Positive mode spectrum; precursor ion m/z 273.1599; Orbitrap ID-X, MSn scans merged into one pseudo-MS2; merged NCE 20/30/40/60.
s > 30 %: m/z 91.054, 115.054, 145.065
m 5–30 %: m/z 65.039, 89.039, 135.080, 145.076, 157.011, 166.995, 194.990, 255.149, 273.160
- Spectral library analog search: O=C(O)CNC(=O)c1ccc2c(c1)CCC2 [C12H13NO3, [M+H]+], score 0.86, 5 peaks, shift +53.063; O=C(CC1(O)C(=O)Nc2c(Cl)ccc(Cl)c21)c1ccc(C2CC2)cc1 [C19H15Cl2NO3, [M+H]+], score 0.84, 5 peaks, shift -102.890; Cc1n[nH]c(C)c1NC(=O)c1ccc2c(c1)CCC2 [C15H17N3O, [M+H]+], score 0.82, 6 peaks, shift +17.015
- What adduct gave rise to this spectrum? [M+H]+
- Assigned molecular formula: C16H20N2O2
- Which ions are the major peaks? 145.076 C9H9N2+; 145.065 C10H9O+; 115.054 C9H7+; 91.054 C7H7+; 89.039 C7H5+
- Propose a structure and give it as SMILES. O=C(NC1CCCCNC1=O)c1ccc2c(c1)CCC2
